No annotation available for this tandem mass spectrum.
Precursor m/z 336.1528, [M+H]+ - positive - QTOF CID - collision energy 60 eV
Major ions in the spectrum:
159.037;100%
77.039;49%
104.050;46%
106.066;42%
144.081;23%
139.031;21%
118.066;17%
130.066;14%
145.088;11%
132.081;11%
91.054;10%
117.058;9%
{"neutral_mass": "335.1445", "precursor_ion": "C17H20F2N3O2+", "fragments": "159.037 C6H5F2N2O+, 145.088 C10H11N+, 132.081 C9H10N+, 118.066 C8H8N+, 117.058 C8H7N+, 104.050 C7H6N+, 91.054 C7H7+, 77.039 C6H5+", "diagnostic_ions": "77.039 = phenyl", "formula": "C17H19F2N3O2", "rdbe": "9", "groups": "ester; aniline nitrogen; benzene ring; pyrrolidine; pyrazole", "smiles": "Cn1ncc(C(=O)OCC2CCN(c3ccccc3)C2)c1C(F)F"}
